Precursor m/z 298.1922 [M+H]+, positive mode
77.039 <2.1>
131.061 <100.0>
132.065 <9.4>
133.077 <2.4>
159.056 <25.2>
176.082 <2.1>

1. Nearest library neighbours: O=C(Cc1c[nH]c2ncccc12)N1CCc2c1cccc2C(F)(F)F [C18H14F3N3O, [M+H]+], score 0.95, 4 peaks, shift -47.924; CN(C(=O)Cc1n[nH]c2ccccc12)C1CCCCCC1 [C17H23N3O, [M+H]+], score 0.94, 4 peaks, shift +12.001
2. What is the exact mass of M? 297.1841
3. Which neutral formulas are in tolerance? C18H23N3O (+2.7 ppm), C17H28ClNO (-3.4 ppm), C15H27N3OS (-8.6 ppm); 14 CHNOPSFCl formulas within 10 ppm
4. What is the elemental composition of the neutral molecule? C18H23N3O
5. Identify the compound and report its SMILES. O=C(Cc1ccc2cn[nH]c2c1)N(CC1CCC1)CC1CC1
6. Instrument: Bruker timsTOF Pro 2
7. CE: 40 eV
8. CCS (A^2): 177.9
